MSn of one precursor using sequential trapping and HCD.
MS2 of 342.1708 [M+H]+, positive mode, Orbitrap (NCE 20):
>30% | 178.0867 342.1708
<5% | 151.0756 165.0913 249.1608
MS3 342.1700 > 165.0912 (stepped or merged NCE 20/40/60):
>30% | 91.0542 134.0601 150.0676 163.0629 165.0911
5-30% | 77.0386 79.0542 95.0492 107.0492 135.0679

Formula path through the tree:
C20H24NO4+ -(C10H11NO2)-> C10H13O2+
Best-fit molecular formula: C20H23NO4. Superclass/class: Alkaloids and derivatives / Protoberberine alkaloids and derivatives. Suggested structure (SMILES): COc1cc2c(cc1O)CCN1Cc3c(ccc(OC)c3OC)CC21. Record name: (+)-Corypalmine.
